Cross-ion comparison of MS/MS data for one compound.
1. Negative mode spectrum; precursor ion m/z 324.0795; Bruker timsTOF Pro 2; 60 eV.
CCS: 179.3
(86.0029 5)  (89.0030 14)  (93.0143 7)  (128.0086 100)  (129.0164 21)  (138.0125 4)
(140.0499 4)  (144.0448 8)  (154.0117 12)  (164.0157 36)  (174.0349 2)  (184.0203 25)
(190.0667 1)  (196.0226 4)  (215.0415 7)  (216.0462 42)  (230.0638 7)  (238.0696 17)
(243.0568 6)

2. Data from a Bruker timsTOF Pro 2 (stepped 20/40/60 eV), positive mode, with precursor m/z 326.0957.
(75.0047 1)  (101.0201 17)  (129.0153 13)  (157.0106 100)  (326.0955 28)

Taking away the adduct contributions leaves 325.0868 from 324.0795 as [M-H]-, 325.0884 from 326.0957 as [M+H]+.
Which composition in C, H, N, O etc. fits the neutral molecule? C14H13F2N3O4. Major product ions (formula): from the [M-H]- precursor, 238.0696 C12H10F2NO2-, 164.0157 C8H3FNO2-, 154.0117 C7H2F2NO-, 129.0164 C6H3F2O-, 89.0030 C6HO-. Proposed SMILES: O=C(c1ccc(F)c(O)c1F)N1CCC(c2n[nH]c(=O)o2)CC1.
